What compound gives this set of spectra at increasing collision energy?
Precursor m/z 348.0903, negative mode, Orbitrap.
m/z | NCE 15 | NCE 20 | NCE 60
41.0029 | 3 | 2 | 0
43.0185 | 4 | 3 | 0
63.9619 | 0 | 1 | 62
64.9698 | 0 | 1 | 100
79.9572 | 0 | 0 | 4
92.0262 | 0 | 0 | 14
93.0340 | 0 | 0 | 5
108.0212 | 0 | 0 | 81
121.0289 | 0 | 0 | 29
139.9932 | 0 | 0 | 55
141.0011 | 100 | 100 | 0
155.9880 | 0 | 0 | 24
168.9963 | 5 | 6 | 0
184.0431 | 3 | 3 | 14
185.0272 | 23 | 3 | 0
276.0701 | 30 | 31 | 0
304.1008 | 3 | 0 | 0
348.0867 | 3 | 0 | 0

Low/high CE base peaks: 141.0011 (C6H5O2S-) / 64.9698 (HO2S-).
adduct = [M-H]-
fragments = 276.0701 C14H14NO3S-, 185.0272 C8H9O3S-, 184.0431 C8H10NO2S-, 155.9880 C6H4O3S-, 141.0011 C6H5O2S-, 139.9932 C6H4O2S-, 121.0289 C7H5O2-, 108.0212 C6H4O2-
formula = C17H19NO5S
smiles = N(C)(Cc1ccccc1)S(=O)(=O)c1ccc(OCC)c(C(=O)O)c1
